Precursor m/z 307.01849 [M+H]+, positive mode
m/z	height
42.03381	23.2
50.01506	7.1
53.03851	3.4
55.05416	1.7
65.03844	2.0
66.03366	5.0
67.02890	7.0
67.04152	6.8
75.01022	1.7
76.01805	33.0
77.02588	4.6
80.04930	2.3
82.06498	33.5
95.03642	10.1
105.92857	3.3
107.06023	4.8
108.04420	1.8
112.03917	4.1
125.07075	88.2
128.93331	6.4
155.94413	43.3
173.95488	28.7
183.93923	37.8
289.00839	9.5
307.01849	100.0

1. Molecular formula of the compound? C12H11BrN4O
2. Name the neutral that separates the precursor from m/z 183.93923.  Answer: C6H9N3
3. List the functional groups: amide, pyridine, pyrimidine, aryl bromide
4. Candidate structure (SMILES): Cc1cc(C)nc(NC(=O)c2cncc(Br)c2)n1
5. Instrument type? Orbitrap ID-X, MSn scans merged into one pseudo-MS2
6. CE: stepped or merged NCE 20/40/45/60
